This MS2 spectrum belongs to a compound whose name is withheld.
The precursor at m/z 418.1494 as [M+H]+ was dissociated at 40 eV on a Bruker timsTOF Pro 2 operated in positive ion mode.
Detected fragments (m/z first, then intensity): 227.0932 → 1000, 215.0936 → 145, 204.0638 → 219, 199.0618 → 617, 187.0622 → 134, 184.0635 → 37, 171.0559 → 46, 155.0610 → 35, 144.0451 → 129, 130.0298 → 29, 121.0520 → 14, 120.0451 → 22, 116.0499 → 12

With [M+H]+ as the ion type, we get M = 418.1494 - 1.0073 = 417.1421.
Candidates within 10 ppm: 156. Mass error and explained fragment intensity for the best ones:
C19H25F2NO5S -0.1 ppm, 100%
C17H19F4N5O3 -0.7 ppm, 100%
C16H20N9O3P -1.3 ppm, 100%
C17H20ClN9O2 -1.7 ppm, 100%
C20H18F3N5O2 +2.1 ppm, 100%
Coverage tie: C20H18F3N5O2 and C17H19F4N5O3. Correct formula C20H18F3N5O2, mass error +2.1 ppm, RDBE 13.
Main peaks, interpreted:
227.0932 C12H11N4O+, loss of C8H8F3NO
204.0638 C9H9F3NO+, loss of C11H10N4O
199.0618 C10H7N4O+, loss of C10H12F3NO
Matched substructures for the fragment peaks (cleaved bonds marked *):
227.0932 *Cc1nnc2n(CC)c(=O)c3ccccc3n12
204.0638 *CNc1ccccc1OCC(F)(F)F
In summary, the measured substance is CCn1c(=O)c2ccccc2n2c(CNc3ccccc3OCC(F)(F)F)nnc12, of composition C20H18F3N5O2.
